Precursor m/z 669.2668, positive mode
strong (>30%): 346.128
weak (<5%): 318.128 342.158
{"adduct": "[2M+Na]+", "neutral_mass": "323.1382", "formula": "C17H17N5O2", "precursor_ion": "C34H34N10NaO4+", "fragments": "346.128 C17H17N5NaO2+", "instrument": "Bruker timsTOF Pro 2", "collision_energy": "stepped 20/40/60 eV", "ccs": "274.5"}
